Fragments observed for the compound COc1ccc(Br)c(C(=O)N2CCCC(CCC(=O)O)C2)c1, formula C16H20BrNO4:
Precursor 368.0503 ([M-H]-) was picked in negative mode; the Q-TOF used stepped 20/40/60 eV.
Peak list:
dominant (> 30 %): 78.9191 336.0262 368.0499 | intermediate (5–30 %): 256.0947
CCS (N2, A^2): 176.6
